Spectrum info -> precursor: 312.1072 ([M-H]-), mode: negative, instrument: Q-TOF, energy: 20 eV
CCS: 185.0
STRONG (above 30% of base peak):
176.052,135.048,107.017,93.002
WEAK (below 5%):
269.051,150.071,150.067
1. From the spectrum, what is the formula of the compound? C15H20FNO3S
2. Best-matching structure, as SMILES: CC(C)S(=O)(=O)C(C)C(=O)NC1CC1c1cccc(F)c1
